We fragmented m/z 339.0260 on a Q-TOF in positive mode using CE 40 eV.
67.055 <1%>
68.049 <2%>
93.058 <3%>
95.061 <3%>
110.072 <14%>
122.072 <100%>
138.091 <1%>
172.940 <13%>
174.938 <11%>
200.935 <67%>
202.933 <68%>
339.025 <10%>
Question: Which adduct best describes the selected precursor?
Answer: [M+H]+
Question: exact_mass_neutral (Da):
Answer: 338.0179
Question: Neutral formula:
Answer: C13H12BrFN4O
Question: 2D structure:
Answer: O=C(NCc1nnc2n1CCC2)c1cc(F)cc(Br)c1
